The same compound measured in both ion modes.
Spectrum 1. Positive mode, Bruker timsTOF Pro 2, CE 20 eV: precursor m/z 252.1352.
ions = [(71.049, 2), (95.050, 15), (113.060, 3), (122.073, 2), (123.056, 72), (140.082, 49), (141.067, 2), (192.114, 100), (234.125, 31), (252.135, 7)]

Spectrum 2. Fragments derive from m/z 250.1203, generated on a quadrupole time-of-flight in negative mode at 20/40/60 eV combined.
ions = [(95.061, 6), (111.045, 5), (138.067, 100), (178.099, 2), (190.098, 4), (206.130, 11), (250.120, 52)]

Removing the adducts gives 251.1279 from 252.1352 as [M+H]+; 251.1276 from 250.1203 as [M-H]-.
{"formula": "C12H17N3O3", "fragments": "from the [M+H]+ precursor, 234.125 C12H16N3O2+, 192.114 C10H14N3O+, 140.082 C6H10N3O+, 123.056 C6H7N2O+, 95.050 C6H7O+", "smiles": "CCc1cc(C(=O)NC2(CC(=O)O)CCC2)n[nH]1"}
